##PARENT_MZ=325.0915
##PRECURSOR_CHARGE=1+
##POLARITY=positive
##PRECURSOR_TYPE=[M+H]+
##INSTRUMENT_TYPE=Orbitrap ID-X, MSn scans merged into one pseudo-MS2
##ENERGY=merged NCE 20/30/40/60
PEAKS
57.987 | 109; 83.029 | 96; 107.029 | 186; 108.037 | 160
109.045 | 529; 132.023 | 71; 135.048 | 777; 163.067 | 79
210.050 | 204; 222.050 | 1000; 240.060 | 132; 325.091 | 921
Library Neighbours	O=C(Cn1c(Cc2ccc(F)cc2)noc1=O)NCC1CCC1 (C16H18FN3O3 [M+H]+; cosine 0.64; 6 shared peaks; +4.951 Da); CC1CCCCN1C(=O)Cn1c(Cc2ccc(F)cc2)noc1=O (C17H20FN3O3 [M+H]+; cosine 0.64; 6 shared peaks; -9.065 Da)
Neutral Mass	324.0845
Formula	C17H13FN4S
Fragments	222.050 C10H9FN3S+; 210.050 C9H9FN3S+; 109.045 C7H6F+; 108.037 C7H5F+; 107.029 C7H4F+
Groups	thioether; benzene ring; aryl fluoride
Smiles	Fc1ccc(Cc2nc3n(n2)N=C(c2ccccc2)CS3)cc1
Name	2-(4-fluorobenzyl)-6-phenyl-7H-[1,2,4]triazolo[5,1-b][1,3,4]thiadiazine
